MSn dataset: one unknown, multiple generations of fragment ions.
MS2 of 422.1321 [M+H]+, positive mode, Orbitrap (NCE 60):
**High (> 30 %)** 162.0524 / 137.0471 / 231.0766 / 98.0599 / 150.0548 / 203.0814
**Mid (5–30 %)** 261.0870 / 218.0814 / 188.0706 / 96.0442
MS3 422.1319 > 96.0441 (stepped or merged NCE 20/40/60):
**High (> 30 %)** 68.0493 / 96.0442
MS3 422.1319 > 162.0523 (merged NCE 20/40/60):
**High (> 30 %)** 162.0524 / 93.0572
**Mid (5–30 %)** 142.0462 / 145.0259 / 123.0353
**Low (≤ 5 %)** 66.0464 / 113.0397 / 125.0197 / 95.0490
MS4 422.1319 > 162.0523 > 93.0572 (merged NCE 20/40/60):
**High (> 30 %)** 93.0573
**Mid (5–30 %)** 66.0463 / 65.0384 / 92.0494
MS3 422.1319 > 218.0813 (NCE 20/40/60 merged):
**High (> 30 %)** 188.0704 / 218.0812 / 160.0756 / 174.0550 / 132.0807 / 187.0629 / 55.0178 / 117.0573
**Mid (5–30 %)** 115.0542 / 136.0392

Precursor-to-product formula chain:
C20H19F3N3O4+ -(C15H13F3N2O3)-> C5H6NO+
C20H19F3N3O4+ -(C13H12N2O4)-> C7H7F3N+ -(CF3)-> C6H7N+
C20H19F3N3O4+ -(C8H7F3N2O)-> C12H12NO3+
{"formula": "C20H18F3N3O4", "smiles": "O=C(NCC1CC(=O)N(c2ccc3c(c2)OCO3)C1)Nc1cccc(C(F)(F)F)c1"}
